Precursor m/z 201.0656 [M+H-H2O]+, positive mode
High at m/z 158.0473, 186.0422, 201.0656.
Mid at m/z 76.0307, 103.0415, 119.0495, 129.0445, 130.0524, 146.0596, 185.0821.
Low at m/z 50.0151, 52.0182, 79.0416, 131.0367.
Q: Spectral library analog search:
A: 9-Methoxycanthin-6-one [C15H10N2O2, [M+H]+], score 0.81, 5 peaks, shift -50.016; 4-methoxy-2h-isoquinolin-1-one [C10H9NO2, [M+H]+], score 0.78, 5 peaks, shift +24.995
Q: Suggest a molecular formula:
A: C11H10N2O3
Q: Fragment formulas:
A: 186.0422 C10H6N2O2+; 158.0473 C9H6N2O+; 130.0524 C8H6N2+
Q: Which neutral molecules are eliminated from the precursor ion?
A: CH3 (a methyl radical) to 186.0422
Q: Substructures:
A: carboxylic acid, benzene ring
Q: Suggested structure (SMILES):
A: c1(=O)c2ccccc2c(CC(=O)O)nn1C
Q: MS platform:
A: Orbitrap ID-X, MSn scans merged into one pseudo-MS2
Q: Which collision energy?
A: merged NCE 20/40/45/60
